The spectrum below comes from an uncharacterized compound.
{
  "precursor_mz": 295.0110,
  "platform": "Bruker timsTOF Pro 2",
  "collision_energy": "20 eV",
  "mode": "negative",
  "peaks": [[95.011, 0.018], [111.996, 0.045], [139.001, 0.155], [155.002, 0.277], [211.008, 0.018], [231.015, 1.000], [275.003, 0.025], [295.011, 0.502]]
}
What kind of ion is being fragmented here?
[M-H]-
What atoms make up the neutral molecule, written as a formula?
C10H8ClF3N2O3
Translate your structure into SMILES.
c1cc(C(=O)NC(CC(=O)O)C(F)(F)F)c(Cl)cn1
Identify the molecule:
3-[(3-chloropyridin-4-yl)formamido]-4,4,4-trifluorobutanoic acid
